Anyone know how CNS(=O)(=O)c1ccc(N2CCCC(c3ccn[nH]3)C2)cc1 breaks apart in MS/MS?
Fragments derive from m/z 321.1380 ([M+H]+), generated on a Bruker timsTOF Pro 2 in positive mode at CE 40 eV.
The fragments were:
- s [30-100%]: 242.1290,226.1345 [C14H16N3+]
- m [5-30%]: 120.0744,199.0537 [C8H11N2O2S+],161.0836,119.0733 [C8H9N+],198.1033 [C12H12N3+],158.0967 [C11H12N+],149.0951,239.0854 [C11H15N2O2S+],133.0779,121.0763 [C7H9N2+]
CCS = 178.1
